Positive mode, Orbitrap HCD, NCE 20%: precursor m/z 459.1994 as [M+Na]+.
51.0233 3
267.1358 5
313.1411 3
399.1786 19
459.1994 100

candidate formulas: C21H32ClF3N2O2 (-0.6 ppm), C23H32O8 (+1.1 ppm), C17H30F6N4S (+1.5 ppm); 72 CHNOPSFCl formulas within 5 ppm
formula: C23H32O8
class: Prenol lipids / Terpene lactones
np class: Terpenoids; Sesquiterpenoids; Germacrane sesquiterpenoids
smiles: C=C1C(=O)OC2CC(COC(=O)C(C)C)=C(C(C)CCCOC(C)=O)C(OC(C)=O)C12
reported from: Eriophyllum lanatum
